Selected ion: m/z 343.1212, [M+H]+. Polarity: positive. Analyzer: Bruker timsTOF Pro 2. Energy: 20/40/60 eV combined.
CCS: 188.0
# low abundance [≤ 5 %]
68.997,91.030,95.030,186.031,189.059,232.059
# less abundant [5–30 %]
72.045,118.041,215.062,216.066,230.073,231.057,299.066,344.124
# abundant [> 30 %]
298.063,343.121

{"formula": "C17H15FN4O3", "smiles": "CN(C)C(=O)Cc1nc(-c2ccc(Oc3ccc(F)cc3)nc2)no1"}
